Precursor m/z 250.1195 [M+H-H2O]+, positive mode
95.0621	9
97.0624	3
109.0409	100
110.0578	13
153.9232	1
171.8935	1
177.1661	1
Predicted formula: C12H17N3O4. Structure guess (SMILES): Cc1cc(C(=O)NCC2(C(=O)O)CCOCC2)n[nH]1. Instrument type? Bruker timsTOF Pro 2. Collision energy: 40 eV. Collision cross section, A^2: 160.0.
